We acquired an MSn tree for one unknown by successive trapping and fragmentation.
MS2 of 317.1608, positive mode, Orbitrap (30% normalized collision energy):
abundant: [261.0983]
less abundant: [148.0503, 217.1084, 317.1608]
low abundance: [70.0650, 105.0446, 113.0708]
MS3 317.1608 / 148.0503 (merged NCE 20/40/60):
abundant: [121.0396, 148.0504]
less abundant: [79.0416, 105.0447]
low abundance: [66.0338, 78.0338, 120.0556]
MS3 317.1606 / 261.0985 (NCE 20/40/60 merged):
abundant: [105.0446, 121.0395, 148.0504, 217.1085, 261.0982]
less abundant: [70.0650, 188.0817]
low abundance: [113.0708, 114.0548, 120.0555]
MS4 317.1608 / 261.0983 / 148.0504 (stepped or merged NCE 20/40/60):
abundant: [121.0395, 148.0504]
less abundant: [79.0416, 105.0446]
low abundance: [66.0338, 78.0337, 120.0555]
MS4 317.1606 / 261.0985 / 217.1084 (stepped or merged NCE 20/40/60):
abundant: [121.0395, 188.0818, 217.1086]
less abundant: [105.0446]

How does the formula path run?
C16H21N4O3+, minus C9H15NO2 gives C7H6N3O+
C16H21N4O3+, minus C4H8 gives C12H13N4O3+, minus C5H7NO2 gives C7H6N3O+
C16H21N4O3+, minus C4H8 gives C12H13N4O3+, minus CO2 gives C11H13N4O+
ADDUCT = [M+H]+
FORMULA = C16H20N4O3
SMILES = CC(C)(C)OC(=O)N1CCCC1c1nc(-c2ccncc2)no1
